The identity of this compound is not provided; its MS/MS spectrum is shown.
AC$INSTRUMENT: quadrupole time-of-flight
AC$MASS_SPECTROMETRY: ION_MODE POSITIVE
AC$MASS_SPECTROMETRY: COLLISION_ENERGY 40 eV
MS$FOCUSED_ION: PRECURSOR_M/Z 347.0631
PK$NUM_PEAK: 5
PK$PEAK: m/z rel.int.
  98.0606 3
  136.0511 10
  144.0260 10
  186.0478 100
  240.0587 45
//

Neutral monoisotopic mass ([M+H]+): 347.0631 - 1.0073 = 346.0558 Da
Mass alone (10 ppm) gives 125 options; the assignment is C12H12F2N4O4S, error +3.2 ppm, RDBE 8.
Consistent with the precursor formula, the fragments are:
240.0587 C10H8F2N3O2+, loss of C2H5NO2S
186.0478 C7H6F2N3O+, loss of C5H7NO3S
144.0260 C6H4F2NO+, loss of C6H9N3O3S
136.0511 C6H6N3O+, loss of C6H7F2NO3S
Annotated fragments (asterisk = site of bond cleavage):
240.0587 *CC(*)c1nc(-c2ccc(OC(F)F)cn2)no1
144.0260 *c1ccc(OC(F)F)cn1
Result: 5-{3-[5-(difluoromethoxy)pyridin-2-yl]-1,2,4-oxadiazol-5-yl}-2-methyl-1lambda6,2-thiazolidine-1,1-dione | C12H12F2N4O4S | FC(F)Oc1ccc(-c2noc(C3CCN(C)S3(=O)=O)n2)nc1
